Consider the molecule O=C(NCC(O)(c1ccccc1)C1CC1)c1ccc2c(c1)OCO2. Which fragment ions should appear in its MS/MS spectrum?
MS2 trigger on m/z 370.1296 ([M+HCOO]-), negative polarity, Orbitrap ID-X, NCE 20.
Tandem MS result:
<pre>
44.9976: 58 (CHO2-)
246.0767: 7 (C13H12NO4-)
324.1241: 100 (C19H18NO4-)
</pre>
